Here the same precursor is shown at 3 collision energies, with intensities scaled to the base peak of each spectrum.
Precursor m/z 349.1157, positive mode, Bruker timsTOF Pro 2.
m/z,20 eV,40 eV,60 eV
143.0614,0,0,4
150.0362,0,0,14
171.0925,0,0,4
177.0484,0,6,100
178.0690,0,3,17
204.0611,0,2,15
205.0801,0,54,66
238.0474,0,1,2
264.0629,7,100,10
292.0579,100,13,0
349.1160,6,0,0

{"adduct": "[M+H]+", "fragments": "292.0579 C13H14N3OS2+, 264.0629 C12H14N3S2+", "formula": "C16H20N4OS2", "smiles": "CC(Sc1nc(N)c2c3c(sc2n1)CCCC3)C(=O)NC1CC1"}
